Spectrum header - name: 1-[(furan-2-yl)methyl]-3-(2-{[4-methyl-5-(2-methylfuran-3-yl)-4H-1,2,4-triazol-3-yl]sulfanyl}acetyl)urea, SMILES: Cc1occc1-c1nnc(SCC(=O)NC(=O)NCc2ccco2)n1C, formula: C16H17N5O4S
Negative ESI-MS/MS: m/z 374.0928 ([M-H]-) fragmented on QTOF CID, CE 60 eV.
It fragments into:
strong (>30%): 162.0678 [C8H8N3O-] 194.0392 [C8H8N3OS-]
medium (5-30%): 151.0101 [C5H3N4S-] 162.0544 166.0467 177.0758 179.0157
CCS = 188.0
